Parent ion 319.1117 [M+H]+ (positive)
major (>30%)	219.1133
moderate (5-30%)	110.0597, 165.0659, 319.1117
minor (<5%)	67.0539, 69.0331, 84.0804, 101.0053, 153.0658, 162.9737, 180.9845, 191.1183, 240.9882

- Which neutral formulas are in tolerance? C16H15F5O (+0.4 ppm), C14H12F2N6O (+1.1 ppm), C16H18N2O3S (+1.9 ppm), C13H22ClF3OS (+3.9 ppm), C12H17F2N4O2P (-4.1 ppm); 32 CHNOPSFCl formulas within 5 ppm
- From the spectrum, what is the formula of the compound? C16H18N2O3S
- Annotated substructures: amide, piperidine, thiophene
- Write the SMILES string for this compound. c1cc(OC2CCN(C(=O)c3cc(C4CC4)on3)CC2)cs1
- Which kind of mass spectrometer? Orbitrap ID-X
- Which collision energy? 15% (normalized)
